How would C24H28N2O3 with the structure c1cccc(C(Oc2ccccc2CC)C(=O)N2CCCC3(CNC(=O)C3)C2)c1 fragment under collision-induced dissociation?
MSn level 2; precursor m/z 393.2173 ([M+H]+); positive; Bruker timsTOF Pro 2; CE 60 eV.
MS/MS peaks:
[82.0650:3] C5H8N+; [91.0547:100] C7H7+
[96.0815:10] C6H10N+; [110.0601:6] C6H8NO+
[134.0972:18] C9H12N+; [135.0817:2] C9H11O+
[153.1028:5] C8H13N2O+; [155.0866:4] C12H11+
[165.0701:5] C13H9+; [181.0661:3] C13H9O+
[182.0725:5] C13H10O+; [183.0804:4] C13H11O+
[211.1122:4] C15H15O+; [212.1087:3] C14H14NO+
[214.1233:5] C14H16NO+; [243.1498:5] C15H19N2O+
